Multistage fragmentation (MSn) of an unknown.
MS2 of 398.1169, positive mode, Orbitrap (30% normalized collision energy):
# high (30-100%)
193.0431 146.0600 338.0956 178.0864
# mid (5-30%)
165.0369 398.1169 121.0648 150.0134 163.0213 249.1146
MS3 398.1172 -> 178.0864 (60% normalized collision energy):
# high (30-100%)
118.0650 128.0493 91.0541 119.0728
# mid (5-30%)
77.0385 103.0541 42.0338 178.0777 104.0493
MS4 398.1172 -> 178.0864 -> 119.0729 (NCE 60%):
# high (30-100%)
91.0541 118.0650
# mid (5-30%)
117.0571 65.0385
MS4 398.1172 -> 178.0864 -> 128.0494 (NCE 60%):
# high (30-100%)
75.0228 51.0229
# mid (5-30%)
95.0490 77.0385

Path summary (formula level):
C20H20N3O4S+ -(C10H8N2O2S)-> C10H12NO2+ -(C2H3O2)-> C8H9N+
C20H20N3O4S+ -(C10H8N2O2S)-> C10H12NO2+ -(CH6O2)-> C9H6N+
Name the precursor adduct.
[M+H]+
Chemical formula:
C20H19N3O4S
Molecular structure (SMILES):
COC(=O)C(Cc1ccccc1)NC(=O)c1snnc1-c1ccc(OC)cc1
